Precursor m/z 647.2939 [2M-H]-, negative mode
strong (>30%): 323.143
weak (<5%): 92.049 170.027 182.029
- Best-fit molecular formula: C16H24N2O3S
- Annotated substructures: amide, aniline nitrogen, sulfonamide, benzene ring
- Tentative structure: CC1CCCC(C(=O)NCCS(=O)(=O)Nc2ccccc2)C1
- MS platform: Bruker timsTOF Pro 2
- CE: 20/40/60 eV combined
- Collision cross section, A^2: 246.7
